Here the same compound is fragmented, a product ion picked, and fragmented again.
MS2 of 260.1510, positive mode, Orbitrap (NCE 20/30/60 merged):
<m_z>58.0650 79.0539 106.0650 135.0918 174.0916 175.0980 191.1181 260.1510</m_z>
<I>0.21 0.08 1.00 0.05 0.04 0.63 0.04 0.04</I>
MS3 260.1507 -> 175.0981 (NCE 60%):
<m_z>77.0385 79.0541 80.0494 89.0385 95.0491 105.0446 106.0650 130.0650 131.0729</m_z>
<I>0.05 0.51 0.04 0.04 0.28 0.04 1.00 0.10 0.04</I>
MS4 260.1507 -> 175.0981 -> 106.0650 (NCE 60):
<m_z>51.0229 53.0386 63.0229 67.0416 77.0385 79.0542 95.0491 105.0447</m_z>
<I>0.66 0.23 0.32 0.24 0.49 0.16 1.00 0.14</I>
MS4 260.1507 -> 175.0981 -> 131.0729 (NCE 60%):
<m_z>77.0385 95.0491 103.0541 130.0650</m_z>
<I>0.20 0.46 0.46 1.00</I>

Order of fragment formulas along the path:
C13H18N5O+ -(C4H7NO)-> C9H11N4+ -(C2H3N3)-> C7H8N+
C13H18N5O+ -(C4H7NO)-> C9H11N4+ -(H2N3)-> C9H9N+
1. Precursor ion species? [M+H]+
2. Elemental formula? C13H17N5O
3. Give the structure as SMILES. CC(CN)C(=O)Nc1cccc(Cn2cncn2)c1
